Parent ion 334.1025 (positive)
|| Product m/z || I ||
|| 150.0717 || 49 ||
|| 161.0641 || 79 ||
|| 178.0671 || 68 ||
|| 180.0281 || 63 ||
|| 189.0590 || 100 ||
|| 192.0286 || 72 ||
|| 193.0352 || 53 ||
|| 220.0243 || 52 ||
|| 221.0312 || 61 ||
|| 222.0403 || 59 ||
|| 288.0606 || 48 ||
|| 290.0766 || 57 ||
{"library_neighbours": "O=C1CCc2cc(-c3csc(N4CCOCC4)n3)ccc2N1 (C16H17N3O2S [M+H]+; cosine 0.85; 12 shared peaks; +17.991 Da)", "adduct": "[M+H]+", "neutral_mass": "333.0947", "candidate_formulas": "C24H12FN (-0.5 ppm), C16H16FN3O2S (+1.5 ppm), C11H19N5O3S2 (+6.9 ppm); 69 CHNOPSFCl formulas within 10 ppm", "formula": "C16H16FN3O2S", "fragments": "290.0766 C14H13FN3OS+, 193.0352 C10H8FNS+, 192.0286 C10H7FNS+", "name": "7-fluoro-6-[2-(morpholin-4-yl)-1,3-thiazol-4-yl]-1,2,3,4-tetrahydroquinolin-2-one", "smiles": "O=C1CCc2cc(-c3csc(N4CCOCC4)n3)c(F)cc2N1", "instrument": "Bruker timsTOF Pro 2", "collision_energy": "60 eV", "ccs": "179.0"}
